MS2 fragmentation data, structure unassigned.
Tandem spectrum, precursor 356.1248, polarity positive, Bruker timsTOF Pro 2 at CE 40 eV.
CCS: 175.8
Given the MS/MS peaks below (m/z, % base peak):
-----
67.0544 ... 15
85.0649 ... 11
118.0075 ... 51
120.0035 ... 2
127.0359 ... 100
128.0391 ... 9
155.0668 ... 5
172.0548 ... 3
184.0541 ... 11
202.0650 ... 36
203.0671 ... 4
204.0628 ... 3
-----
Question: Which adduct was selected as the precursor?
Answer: [M+H]+
Question: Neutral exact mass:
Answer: 355.1166
Question: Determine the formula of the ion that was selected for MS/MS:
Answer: C16H20F2N3O2S+
Question: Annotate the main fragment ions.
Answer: 127.0359 C7H5F2+, 118.0075 C2H4N3OS+, 67.0544 C5H7+
Question: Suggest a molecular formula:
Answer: C16H19F2N3O2S
Question: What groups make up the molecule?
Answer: thioether, benzene ring, aryl fluoride
Question: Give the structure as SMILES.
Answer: C(CC)(Sc1n[nH]c(=O)n1CC1CCCO1)c1ccc(F)cc1F
